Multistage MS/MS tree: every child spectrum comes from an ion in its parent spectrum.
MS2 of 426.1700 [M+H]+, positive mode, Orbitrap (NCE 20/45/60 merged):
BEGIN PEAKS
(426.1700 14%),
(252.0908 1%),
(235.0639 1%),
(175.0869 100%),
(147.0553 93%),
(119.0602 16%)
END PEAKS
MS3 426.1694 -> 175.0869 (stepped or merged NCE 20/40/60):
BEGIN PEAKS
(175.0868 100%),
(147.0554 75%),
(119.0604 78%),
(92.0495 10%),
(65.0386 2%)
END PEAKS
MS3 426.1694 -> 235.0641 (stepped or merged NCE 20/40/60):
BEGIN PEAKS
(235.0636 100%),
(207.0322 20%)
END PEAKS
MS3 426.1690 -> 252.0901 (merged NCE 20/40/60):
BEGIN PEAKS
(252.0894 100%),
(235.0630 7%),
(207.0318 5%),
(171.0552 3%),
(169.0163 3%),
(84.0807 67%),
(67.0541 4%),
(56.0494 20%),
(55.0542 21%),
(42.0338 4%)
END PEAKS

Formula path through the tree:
C22H25ClN5O2+ -(C12H14ClN3O)-> C10H11N2O+
C22H25ClN5O2+ -(C10H13N3O)-> C12H12ClN2O+
C22H25ClN5O2+ -(C10H10N2O)-> C12H15ClN3O+
Formula: C22H24ClN5O2
Class: Organoheterocyclic compounds / Benzimidazoles
Name: domperidone
Smiles: C(CN1CCC(n2c(=O)[nH]c3cc(Cl)ccc32)CC1)Cn1c(=O)[nH]c2ccccc21
